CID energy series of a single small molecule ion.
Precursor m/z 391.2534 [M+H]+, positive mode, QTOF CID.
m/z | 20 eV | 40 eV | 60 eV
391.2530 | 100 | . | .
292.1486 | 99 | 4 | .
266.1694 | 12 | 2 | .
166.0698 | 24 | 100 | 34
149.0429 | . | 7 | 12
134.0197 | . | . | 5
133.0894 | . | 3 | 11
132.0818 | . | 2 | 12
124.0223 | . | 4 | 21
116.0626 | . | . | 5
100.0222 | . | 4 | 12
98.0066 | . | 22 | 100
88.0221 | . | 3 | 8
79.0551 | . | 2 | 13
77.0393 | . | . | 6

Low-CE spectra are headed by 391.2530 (C21H35N4OS+); high-CE spectra are headed by 98.0066 (C4H4NS+).
{"formula": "C21H34N4OS", "smiles": "O=C(NC1CCCCC1)NC1CCN(Cc2cnc(C3CCCC3)s2)CC1"}
